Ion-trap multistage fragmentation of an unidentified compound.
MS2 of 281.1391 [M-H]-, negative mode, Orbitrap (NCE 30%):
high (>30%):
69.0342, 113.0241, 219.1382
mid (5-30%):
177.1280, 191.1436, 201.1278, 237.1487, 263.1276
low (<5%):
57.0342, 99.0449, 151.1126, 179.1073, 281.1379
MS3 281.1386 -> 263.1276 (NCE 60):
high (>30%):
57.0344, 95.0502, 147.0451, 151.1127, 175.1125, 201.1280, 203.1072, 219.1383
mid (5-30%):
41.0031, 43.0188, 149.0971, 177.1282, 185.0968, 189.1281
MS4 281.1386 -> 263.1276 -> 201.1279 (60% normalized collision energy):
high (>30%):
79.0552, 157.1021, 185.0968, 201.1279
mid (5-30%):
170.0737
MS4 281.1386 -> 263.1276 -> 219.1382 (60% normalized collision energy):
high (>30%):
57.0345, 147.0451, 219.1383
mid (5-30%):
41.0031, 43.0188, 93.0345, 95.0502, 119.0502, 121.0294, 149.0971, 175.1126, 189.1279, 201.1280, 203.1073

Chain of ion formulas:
C15H21O5- -(H2O)-> C15H19O4- -(CH2O3)-> C14H17O-
C15H21O5- -(H2O)-> C15H19O4- -(CO2)-> C14H19O2-
formula: C15H22O5
np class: Terpenoids / Sesquiterpenoids / Lactarane sesquiterpenoids
smiles: CC1(C)CC2C(O)C3=C(CC(C)(O)C2C1)C(=O)OC3O
name: Lactarolide a
reported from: Lactarius scrobiculatus, Lactarius pallidus, among others
